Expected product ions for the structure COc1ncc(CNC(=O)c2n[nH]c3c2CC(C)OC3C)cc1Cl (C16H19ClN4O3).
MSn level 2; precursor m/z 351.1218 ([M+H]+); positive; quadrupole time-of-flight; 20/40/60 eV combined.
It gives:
≤ 5 %: 179.082 [C9H11N2O2+]	128.027 [C6H7ClN+]	114.995
5–30 %: 351.123 [C16H20ClN4O3+]	87.001	135.056 [C7H7N2O+]
> 30 %: 156.022 [C7H7ClNO+]
